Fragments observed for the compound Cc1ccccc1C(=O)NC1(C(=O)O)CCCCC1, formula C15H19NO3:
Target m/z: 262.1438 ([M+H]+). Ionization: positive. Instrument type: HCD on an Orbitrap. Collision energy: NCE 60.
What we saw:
[(65.0383,4) [C5H5+] (91.0539,100) [C7H7+] (98.0961,4) [C6H12N+] (107.0488,4) [C7H7O+] (109.0645,19) [C7H9O+] (119.0488,49) [C8H7O+]]
